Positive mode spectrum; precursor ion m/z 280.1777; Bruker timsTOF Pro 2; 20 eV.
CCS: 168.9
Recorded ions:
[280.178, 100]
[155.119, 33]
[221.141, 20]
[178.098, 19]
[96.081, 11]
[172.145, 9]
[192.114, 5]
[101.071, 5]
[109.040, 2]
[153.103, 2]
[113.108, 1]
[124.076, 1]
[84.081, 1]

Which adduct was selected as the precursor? [M+H]+. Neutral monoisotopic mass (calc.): 279.1695. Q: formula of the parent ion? C13H22N5O2+. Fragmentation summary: 221.141 C11H17N4O+, 192.114 C10H14N3O+, 178.098 C9H12N3O+, 172.145 C8H18N3O+, 155.119 C8H15N2O+, 101.071 C4H9N2O+, 96.081 C6H10N+. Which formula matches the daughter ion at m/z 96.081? C6H10N+. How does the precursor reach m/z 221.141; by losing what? C2H5NO. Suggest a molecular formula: C13H21N5O2. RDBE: 6. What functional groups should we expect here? amide, tertiary amine, piperidine, imidazole. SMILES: CNC(=O)CN1CCC(NC(=O)c2c[nH]c(C)n2)CC1.
